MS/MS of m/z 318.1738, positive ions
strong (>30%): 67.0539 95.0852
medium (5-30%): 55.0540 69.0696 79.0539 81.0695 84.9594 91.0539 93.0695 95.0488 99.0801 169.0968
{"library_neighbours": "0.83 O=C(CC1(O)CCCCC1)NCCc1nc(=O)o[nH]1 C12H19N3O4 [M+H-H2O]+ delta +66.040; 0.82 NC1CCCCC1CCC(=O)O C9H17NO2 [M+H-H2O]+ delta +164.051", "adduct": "[M+H]+", "candidate_formulas": "C14H25FN3O2P (-1.0 ppm), C15H27NO4S (+1.4 ppm), C11H26F2N3O3P (-4.6 ppm); 12 CHNOPSFCl formulas within 5 ppm", "formula": "C15H27NO4S", "fragments": "95.0852 C7H11+; 93.0695 C7H9+; 91.0539 C7H7+; 81.0695 C6H9+; 79.0539 C6H7+; 69.0696 C5H9+; 67.0539 C5H7+; 55.0540 C4H7+", "smiles": "O=S(=O)(CCC1CCOC1)NC1CCCC12CCOCC2", "instrument": "Orbitrap ID-X", "collision_energy": "NCE 60"}
